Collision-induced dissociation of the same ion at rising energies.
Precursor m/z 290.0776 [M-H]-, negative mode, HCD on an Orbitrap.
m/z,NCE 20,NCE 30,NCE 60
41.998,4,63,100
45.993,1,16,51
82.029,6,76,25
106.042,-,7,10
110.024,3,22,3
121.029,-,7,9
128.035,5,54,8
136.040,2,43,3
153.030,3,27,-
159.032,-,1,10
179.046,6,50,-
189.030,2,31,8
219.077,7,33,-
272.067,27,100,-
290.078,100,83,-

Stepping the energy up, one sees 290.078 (C13H12N3O5-) lose its lead to 41.998 (CNO-).
{"fragments": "272.067 C13H10N3O4-; 219.077 C11H11N2O3-; 189.030 C9H5N2O3-; 179.046 C8H7N2O3-; 159.032 C9H5NO2-; 153.030 C6H5N2O3-; 136.040 C7H6NO2-; 110.024 C5H4NO2-", "formula": "C13H13N3O5", "smiles": "Cc1c(C(=O)NC2CCC(=O)NC2=O)cccc1[N+](=O)[O-]"}
